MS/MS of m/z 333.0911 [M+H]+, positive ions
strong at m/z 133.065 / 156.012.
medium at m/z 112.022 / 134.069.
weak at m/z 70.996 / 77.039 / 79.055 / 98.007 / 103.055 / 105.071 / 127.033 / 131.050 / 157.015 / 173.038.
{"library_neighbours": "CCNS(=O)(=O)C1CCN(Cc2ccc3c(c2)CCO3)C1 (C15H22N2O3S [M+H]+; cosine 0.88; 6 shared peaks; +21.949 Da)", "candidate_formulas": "C12H19ClF2O6 (0.0 ppm), C16H16N2O4S (+2.2 ppm), C13H14F6O3 (-2.7 ppm), C14H18FO6P (+4.0 ppm); 88 CHNOPSFCl formulas within 10 ppm", "formula": "C16H16N2O4S", "smiles": "O=C(O)Cc1csc(CNC(=O)Cc2ccc3c(c2)CCO3)n1", "instrument": "Bruker timsTOF Pro 2", "collision_energy": "40 eV", "ccs": "180.8"}
